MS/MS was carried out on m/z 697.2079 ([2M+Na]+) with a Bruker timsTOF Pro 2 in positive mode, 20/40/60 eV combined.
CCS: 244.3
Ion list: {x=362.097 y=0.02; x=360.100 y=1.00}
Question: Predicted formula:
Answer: C15H19N3O4S
